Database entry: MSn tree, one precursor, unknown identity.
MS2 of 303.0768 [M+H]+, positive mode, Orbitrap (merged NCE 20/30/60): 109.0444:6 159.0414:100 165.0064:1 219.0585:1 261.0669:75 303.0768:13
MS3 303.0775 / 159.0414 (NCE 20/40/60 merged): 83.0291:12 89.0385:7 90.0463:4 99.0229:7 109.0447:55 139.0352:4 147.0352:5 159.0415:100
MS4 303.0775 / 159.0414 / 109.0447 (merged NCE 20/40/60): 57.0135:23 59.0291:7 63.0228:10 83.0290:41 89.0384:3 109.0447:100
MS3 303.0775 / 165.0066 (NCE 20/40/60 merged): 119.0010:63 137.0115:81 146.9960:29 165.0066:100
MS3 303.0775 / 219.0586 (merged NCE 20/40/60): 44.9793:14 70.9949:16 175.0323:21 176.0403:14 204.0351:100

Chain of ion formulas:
C13H14F3N2OS+, minus C5H8N2OS gives C8H6F3+, minus CF2 gives C7H6F+
C13H14F3N2OS+, minus C2H3F3 gives C11H11N2OS+
Formula: C13H13F3N2OS
Smiles: CC(=O)N1CCN=C1SCc1cccc(C(F)(F)F)c1
